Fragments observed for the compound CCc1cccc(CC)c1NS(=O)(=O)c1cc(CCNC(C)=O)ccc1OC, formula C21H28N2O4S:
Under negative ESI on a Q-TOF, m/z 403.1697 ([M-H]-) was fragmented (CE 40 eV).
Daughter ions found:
strong (>30%): 121.066 [C8H9O-] 162.092 [C10H12NO-] 403.169 [C21H27N2O4S-]
medium (5-30%): 103.055 [C8H7-] 119.050 [C8H7O-] 148.113 [C10H14N-] 168.996 [C7H5O3S-] 177.079 [C10H11NO2-] 184.020 192.103 [C11H14NO2-] 193.074 253.147 256.065 [C11H14NO4S-] 301.114 [C17H19NO2S-] 316.101 [C17H18NO3S-] 317.108
weak (<5%): 105.035 [C7H5O-] 121.029 122.037
CCS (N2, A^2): 190.9
